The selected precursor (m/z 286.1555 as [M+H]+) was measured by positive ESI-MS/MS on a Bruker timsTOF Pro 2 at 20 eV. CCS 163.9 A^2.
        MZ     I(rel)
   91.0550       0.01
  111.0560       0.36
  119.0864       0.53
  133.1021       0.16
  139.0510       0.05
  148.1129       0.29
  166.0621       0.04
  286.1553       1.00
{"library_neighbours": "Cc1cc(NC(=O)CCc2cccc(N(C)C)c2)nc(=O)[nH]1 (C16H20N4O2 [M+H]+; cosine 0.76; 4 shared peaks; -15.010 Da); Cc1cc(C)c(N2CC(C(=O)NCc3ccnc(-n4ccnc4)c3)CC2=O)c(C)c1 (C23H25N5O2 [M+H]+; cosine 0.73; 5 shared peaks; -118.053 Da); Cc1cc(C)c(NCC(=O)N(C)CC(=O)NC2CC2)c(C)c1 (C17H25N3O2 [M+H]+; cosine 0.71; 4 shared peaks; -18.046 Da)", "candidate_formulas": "C16H19N3O2 (+1.7 ppm), C11H20ClN7 (+4.7 ppm), C9H24FN5S2 (+8.8 ppm); 20 CHNOPSFCl formulas within 10 ppm", "formula": "C16H19N3O2", "smiles": "COc1nccc(C(=O)N(C)Cc2cc(C)ccc2C)n1"}
